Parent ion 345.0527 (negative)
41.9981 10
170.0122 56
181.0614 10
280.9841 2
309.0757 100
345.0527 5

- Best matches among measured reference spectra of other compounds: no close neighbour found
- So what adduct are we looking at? [M+Cl]-
- Formula: C13H15ClN4O3
- Diagnostic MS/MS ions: 41.9981 = cyanate
- Can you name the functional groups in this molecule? imide, urea, pyridine, aryl chloride
- Translate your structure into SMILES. CC(C)N1C(=O)CC(NC(=O)Nc2cncc(Cl)c2)C1=O
- Instrument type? Orbitrap ID-X
- Which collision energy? NCE 15%
